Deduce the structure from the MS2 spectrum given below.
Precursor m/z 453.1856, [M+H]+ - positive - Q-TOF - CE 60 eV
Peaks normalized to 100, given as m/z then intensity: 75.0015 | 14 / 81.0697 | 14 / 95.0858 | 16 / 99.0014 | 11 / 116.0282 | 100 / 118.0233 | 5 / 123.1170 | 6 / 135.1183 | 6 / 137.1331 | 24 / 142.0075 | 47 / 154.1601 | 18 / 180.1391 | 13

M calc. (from [M+H]+): 453.1856 - 1.0073 = 452.1783 Da
Taking C18H28N8O2S2 from the 237 candidates at 10 ppm (+1.5 ppm error, RDBE 9).
Peak-by-peak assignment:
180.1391 C11H18NO+, loss of C7H11N7OS2
154.1601 C10H20N+, loss of C8H9N7O2S2
142.0075 C4H4N3OS+, loss of C14H25N5OS
137.1331 C10H17+, loss of C8H12N8O2S2
135.1183 C10H15+, loss of C8H14N8O2S2
116.0282 C3H6N3S+, loss of C15H23N5O2S
99.0014 C3H3N2S+, loss of C15H26N6O2S
95.0858 C7H11+, loss of C11H18N8O2S2
81.0697 C6H9+, loss of C12H20N8O2S2
Output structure O=C(NCC1(C)CC(NC(=O)Nc2nnc(C)s2)CC(C)(C)C1)Nc1nnc(C)s1, formula C18H28N8O2S2.
